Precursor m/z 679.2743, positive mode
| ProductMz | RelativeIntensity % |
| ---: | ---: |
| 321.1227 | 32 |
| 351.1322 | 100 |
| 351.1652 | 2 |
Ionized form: [2M+Na]+. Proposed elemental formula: C15H21FN2O5. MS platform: Bruker timsTOF Pro 2. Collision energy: 40 eV. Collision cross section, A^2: 245.0.
